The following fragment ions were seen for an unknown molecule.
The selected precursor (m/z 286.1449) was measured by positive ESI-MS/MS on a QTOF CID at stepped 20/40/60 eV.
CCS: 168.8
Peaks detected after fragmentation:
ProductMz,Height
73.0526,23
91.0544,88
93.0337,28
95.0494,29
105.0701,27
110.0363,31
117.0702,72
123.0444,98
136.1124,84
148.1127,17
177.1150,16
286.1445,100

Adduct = [M+H]+
Neutral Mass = 285.1365
Fragments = 136.1124 C9H14N+, 123.0444 C7H7O2+, 117.0702 C9H9+, 110.0363 C6H6O2+, 91.0544 C7H7+
Formula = C17H19NO3
Rdbe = 9
Smiles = O=C(COc1ccc(O)cc1)NCCCc1ccccc1
